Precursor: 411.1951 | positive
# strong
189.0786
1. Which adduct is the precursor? [M+H]+
2. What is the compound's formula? C21H23FN6O2
3. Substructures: amide, benzene ring, piperidine, pyrazole, aryl fluoride
4. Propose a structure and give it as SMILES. Fc1ccc(C(=O)NC2CCN(C(=O)c3c(C)nn(C)c3-n3cccn3)CC2)cc1
5. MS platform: Bruker timsTOF Pro 2
6. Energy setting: 40 eV
7. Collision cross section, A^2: 199.4
